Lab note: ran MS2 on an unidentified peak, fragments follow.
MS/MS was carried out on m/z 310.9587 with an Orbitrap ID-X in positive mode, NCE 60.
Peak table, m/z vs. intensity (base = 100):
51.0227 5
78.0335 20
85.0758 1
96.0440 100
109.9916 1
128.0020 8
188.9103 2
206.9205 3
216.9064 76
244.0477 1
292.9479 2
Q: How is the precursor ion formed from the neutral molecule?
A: [M+H]+
Q: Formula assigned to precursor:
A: C12H9BrClN2O+
Q: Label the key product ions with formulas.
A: 216.9064 C7H3BrClO+; 78.0335 C5H4N+
Q: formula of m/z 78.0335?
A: C5H4N+
Q: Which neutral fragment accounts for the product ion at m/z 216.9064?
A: C5H6N2
Q: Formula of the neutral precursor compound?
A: C12H8BrClN2O
Q: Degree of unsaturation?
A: 9
Q: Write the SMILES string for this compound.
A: O=C(Nc1ccccn1)c1cc(Br)ccc1Cl
